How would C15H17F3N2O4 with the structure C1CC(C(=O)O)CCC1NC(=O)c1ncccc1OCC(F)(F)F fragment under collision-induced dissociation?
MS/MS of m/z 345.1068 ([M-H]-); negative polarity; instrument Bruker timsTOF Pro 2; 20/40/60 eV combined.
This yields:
Ion m/z: 345.1078,325.1015,285.0882,241.0984,180.0102,179.0252,178.0188,168.0659,159.0193,136.0203
Relative: 63,100,10,18,23,10,12,8,10,12
ion: C15H16F3N2O4-,C15H15F2N2O4-,C15H13N2O4-,C14H13N2O2-,-,-,C8H3FN2O2-,C8H10NO3-,-,C7H3FNO-
Ion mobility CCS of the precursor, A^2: 171.9
